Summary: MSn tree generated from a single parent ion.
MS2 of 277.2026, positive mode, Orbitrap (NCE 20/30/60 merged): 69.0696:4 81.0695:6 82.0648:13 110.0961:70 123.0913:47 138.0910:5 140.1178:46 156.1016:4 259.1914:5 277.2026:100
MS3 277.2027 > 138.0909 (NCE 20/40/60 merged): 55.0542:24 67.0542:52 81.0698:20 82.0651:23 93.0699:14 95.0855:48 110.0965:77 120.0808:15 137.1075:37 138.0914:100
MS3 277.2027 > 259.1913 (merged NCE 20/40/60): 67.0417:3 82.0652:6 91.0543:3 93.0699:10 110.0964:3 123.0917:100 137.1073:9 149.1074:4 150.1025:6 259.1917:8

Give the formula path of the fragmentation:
C15H25N4O+ -(C7H13N3)-> C8H12NO+
C15H25N4O+ -(H2O)-> C15H23N4+
- Anyone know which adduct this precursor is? [M+H]+
- What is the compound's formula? C15H24N4O
- Structure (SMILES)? Cc1cc(CCNC(=O)C23CCCC2NCC3)nn1C
- Name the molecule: rac-(3aR,6aS)-N-[2-(1,5-dimethyl-1H-pyrazol-3-yl)ethyl]-octahydrocyclopenta[b]pyrrole-3a-carboxamide
